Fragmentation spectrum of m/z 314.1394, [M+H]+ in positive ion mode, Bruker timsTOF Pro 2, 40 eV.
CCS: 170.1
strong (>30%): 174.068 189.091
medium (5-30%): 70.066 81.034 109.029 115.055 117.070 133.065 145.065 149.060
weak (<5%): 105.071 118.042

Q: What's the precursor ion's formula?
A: C18H20NO4+
Q: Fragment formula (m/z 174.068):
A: C11H10O2+
Q: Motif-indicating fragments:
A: 70.066 = pyrrolinium (proline/pyrrolidine immonium)
Q: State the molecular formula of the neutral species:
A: C18H19NO4
Q: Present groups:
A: amide; benzene ring; pyrrolidine; furan
Q: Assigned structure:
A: O=C(Cc1ccoc1)N1CCCC1c1cccc2c1OCCO2
